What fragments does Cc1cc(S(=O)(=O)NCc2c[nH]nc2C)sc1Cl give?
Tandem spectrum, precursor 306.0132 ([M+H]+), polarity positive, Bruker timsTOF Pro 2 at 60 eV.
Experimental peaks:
(66.035,0.08) [C4H4N+]
(68.050,0.18)
(69.046,0.16) [C3H5N2+]
(78.941,0.12)
(83.061,0.26) [C4H7N2+]
(87.000,0.55)
(93.045,0.25) [C5H5N2+]
(94.996,0.02) [C5H3S+]
(95.061,1.00) [C5H7N2+]
(96.004,0.02) [C5H4S+]
(96.059,0.13)
(110.072,0.11) [C5H8N3+]
(118.972,0.69) [C4H4ClS+]
(130.972,0.07) [C5H4ClS+]
(146.967,0.05)
